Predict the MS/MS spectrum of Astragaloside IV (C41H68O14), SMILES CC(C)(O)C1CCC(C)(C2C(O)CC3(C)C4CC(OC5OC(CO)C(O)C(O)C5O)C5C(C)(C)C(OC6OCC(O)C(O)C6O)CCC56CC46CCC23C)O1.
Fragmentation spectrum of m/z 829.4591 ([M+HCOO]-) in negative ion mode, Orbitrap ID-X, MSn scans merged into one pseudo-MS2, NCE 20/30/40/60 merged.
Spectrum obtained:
# above 30% of base peak
55.0188 [C3H3O-] / 71.0134 [C3H3O2-] / 89.0237 [C3H5O3-] / 101.0237 [C4H5O3-] / 113.0238 [C5H5O3-] / 119.0344 [C4H7O4-] / 161.0445 [C6H9O5-] / 829.4551
